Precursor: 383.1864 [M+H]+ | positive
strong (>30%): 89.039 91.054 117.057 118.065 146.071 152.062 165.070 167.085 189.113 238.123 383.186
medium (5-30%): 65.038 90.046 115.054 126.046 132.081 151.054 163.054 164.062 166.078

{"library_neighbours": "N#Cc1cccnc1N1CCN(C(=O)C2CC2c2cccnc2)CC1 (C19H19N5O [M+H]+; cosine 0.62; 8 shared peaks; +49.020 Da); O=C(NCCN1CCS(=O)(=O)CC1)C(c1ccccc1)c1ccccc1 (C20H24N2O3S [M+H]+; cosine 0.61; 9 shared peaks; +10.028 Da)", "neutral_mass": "382.1794", "formula": "C24H22N4O", "smiles": "O=C(NCCn1cc(-c2cccnc2)cn1)C(c1ccccc1)c1ccccc1", "instrument": "Orbitrap ID-X, MSn scans merged into one pseudo-MS2", "collision_energy": "merged NCE 20/40/45/60"}
